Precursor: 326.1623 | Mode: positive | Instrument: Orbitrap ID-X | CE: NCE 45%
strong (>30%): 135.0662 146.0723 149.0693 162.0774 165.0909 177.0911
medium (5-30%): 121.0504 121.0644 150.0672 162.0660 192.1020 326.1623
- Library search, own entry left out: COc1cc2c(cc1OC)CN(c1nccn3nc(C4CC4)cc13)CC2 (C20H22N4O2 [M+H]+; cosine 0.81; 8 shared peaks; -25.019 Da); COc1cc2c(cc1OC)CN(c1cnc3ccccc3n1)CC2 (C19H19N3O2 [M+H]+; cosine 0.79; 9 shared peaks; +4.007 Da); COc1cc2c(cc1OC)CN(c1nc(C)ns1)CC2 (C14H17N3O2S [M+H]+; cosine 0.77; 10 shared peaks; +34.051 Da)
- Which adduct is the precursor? [M+H]+
- Give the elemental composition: C17H19N5O2
- Molecular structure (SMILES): COc1cc2c(cc1OC)CN(c1nccn3c(C)nnc13)CC2
